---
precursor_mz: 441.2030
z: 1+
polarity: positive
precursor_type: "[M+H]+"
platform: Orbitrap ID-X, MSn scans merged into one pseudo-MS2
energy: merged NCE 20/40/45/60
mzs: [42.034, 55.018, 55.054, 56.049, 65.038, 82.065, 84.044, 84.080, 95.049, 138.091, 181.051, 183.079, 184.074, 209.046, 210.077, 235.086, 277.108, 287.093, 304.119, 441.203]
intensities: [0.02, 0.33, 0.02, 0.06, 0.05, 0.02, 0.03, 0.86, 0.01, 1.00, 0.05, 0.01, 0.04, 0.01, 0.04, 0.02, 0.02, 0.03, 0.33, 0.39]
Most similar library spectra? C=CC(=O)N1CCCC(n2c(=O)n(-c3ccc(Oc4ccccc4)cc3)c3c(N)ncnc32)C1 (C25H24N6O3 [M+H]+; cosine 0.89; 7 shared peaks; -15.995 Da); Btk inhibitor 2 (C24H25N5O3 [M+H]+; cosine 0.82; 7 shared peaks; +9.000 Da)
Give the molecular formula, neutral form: C25H24N6O2
Which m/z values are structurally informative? 84.080 = tetrahydropyridinium (piperidine type)
Any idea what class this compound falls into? Benzenoids > Benzene and substituted derivatives > Diphenylethers
Compound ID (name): Ibrutinib
2D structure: C=CC(=O)N1CCCC(n2nc(-c3ccc(Oc4ccccc4)cc3)c3c(N)ncnc32)C1
